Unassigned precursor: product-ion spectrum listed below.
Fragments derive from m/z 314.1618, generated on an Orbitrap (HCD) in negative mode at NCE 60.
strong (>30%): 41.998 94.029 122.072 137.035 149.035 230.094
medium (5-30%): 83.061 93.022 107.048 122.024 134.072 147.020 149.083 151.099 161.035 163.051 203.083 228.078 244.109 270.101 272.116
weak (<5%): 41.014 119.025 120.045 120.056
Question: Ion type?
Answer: [M-H]-
Question: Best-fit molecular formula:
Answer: C16H21N5O2
Question: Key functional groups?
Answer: amide, phenol, pyridine, piperidine
Question: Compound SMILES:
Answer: CC(C)n1cnnc1C1CCN(C(=O)c2cncc(O)c2)CC1
